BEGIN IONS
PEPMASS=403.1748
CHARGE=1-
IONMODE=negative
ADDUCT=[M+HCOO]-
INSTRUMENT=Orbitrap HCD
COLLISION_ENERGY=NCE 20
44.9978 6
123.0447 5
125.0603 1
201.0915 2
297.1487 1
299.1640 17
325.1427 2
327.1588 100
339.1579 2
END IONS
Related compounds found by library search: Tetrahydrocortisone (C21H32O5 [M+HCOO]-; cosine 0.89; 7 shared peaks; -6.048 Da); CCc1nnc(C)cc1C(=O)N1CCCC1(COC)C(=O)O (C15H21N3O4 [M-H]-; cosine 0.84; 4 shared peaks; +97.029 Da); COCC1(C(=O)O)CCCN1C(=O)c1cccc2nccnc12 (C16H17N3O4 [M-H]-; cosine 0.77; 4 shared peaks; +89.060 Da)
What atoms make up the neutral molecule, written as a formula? C21H26O5
Molecule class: Hydroxysteroids
Which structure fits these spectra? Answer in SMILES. CC12C=CC(=O)C=C1CCC1C2C(=O)CC2(C)C1CCC2(O)C(=O)CO
Assigned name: prednisone
